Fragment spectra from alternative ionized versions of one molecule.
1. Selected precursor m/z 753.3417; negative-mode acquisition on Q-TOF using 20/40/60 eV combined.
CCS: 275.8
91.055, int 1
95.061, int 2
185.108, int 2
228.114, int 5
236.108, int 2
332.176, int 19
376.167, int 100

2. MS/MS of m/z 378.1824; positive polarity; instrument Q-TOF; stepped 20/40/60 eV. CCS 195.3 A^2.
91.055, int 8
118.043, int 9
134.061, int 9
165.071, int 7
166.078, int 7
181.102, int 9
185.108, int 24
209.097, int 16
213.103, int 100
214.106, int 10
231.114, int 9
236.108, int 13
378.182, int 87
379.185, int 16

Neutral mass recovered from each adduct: 377.1745 from 753.3417 as [2M-H]-; 377.1751 from 378.1824 as [M+H]+.
{"formula": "C22H23N3O3", "fragments": "from the [2M-H]- precursor, 376.167 C22H22N3O3-; 332.176 C21H22N3O-; 228.114 C13H14N3O-", "smiles": "Cc1cc(C)n(Cc2cccc(C(=O)NC(Cc3ccccc3)C(=O)O)c2)n1", "name": "2-({3-[(3,5-dimethyl-1H-pyrazol-1-yl)methyl]phenyl}formamido)-3-phenylpropanoic acid"}
